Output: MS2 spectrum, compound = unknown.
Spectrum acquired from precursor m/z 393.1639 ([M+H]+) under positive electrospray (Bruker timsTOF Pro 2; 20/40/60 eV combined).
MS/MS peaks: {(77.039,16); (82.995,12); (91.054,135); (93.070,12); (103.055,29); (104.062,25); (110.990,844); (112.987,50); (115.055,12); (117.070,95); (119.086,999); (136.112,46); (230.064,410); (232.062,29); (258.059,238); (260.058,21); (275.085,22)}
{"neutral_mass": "392.1558", "precursor_ion": "C23H25N2O2S+", "diagnostic_ions": "91.054 = benzyl/tropylium", "formula": "C23H24N2O2S", "groups": "amide, benzene ring, thiophene", "smiles": "Cc1cccc(C(C)NC(=O)C(Cc2ccccc2)NC(=O)c2cccs2)c1"}
